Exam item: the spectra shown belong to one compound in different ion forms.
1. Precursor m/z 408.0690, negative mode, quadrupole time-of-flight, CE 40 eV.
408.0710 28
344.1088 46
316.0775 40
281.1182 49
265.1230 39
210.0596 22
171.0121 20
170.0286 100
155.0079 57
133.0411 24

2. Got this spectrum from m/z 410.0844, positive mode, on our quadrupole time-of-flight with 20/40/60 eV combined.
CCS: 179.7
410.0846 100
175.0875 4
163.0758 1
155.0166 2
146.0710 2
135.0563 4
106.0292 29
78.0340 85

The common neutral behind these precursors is 409.0763 from 408.0690 as [M-H]-, 409.0771 from 410.0844 as [M+H]+.
formula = C17H19N3O5S2
fragments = from the [M+H]+ precursor, 175.0875 C10H11N2O+, 135.0563 C7H7N2O+, 106.0292 C6H4NO+, 78.0340 C5H4N+
smiles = CS(=O)(=O)c1ccc(S(=O)(=O)NC2CCN(C(=O)c3ccccn3)C2)cc1
